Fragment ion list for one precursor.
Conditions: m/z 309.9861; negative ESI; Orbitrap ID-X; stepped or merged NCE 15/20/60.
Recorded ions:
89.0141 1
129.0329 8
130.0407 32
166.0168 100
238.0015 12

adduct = [M-H]-
formula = C11H6ClN3O6
name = Lodoxamide
smiles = N#Cc1cc(NC(=O)C(=O)O)c(Cl)c(NC(=O)C(=O)O)c1
